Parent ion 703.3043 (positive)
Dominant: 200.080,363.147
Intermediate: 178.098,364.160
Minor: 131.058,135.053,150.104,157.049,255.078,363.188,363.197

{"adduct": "[2M+Na]+", "formula": "C15H24N4O3S", "name": "2-{methyl[(3-methylpiperidin-1-yl)sulfonyl]amino}-N-(5-methylpyridin-2-yl)acetamide", "smiles": "Cc1ccc(NC(=O)CN(C)S(=O)(=O)N2CCCC(C)C2)nc1", "instrument": "Bruker timsTOF Pro 2", "collision_energy": "60 eV", "ccs": "264.4"}
